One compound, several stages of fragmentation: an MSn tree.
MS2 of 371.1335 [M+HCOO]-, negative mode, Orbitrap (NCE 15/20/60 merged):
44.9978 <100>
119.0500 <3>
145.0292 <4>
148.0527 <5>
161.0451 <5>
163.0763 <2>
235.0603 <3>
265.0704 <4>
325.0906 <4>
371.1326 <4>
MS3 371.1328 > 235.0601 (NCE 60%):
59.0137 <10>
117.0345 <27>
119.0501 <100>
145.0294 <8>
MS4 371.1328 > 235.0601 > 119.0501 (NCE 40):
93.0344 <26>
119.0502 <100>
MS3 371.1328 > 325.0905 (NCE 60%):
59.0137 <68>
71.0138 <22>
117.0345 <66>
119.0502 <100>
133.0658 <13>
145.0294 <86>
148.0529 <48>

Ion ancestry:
C17H23O9- -(C5H12O4)-> C12H11O5- -(C4H4O4)-> C8H7O-
C17H23O9- -(C2H6O)-> C15H17O8-
1. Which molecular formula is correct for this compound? C16H22O7
2. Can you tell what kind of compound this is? Organooxygen compounds / Carbohydrates and carbohydrate conjugates
3. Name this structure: Eugenyl glucoside
4. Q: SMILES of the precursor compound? C=CCc1ccc(OC2OC(CO)C(O)C(O)C2O)c(OC)c1
5. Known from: Sedum sarmentosum, Salvia officinalis, Helichrysum arenarium and others
